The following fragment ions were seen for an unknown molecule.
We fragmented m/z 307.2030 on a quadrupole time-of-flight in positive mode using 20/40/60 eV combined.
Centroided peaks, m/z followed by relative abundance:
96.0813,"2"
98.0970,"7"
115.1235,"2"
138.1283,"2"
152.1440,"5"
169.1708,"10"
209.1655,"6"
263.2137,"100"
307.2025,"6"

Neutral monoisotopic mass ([M+H]+): 307.2030 - 1.0073 = 306.1957 Da
15 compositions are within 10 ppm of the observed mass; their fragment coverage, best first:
C17H26N2O3 +4.5 ppm, 100%
C11H27N6O2P +7.9 ppm, 100%
C14H27FN2O4 +0.8 ppm, 95%
C15H31O4P -0.9 ppm, 75%
C16H31ClO3 -1.5 ppm, 75%
Fragment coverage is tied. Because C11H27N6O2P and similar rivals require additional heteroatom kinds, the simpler C17H26N2O3 is chosen (+4.5 ppm; RDBE 6).
Assigned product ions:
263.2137 C16H27N2O+, loss of carbon dioxide (CO2)
209.1655 C12H21N2O+, loss of C5H6O2
169.1708 C10H21N2+, loss of C7H6O3
152.1440 C10H18N+, loss of C7H9NO3
98.0970 C6H12N+, loss of C11H15NO3
Fragment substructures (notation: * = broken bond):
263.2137 *C1(C(=O)NCC2CCCN(CC3CC3)C2)CC=CC1
209.1655 *N1CCCC(CNC(=O)C2(*)CC=CC2)C1
169.1708 *NCC1CCCN(CC2CC2)C1
152.1440 *CC1CCCN(CC2CC2)C1
Solution: 1-({[1-(cyclopropylmethyl)piperidin-3-yl]methyl}carbamoyl)cyclopent-3-ene-1-carboxylic acid (C17H26N2O3), SMILES O=C(O)C1(C(=O)NCC2CCCN(CC3CC3)C2)CC=CC1.
